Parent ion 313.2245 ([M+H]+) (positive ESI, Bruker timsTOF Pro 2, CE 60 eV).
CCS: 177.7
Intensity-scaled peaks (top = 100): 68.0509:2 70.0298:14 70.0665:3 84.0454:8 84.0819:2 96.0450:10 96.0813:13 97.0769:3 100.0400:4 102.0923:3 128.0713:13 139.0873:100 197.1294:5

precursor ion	C15H29N4O3+
fragments	139.0873 C7H11N2O+, 128.0713 C6H10NO2+, 96.0813 C6H10N+, 96.0450 C5H6NO+, 70.0298 C3H4NO+
formula	C15H28N4O3
smiles	C1CN(CC(=O)N(C)C)CCC1NC(=O)N1CCCOCC1
name	N-{1-[(dimethylcarbamoyl)methyl]piperidin-4-yl}-1,4-oxazepane-4-carboxamide
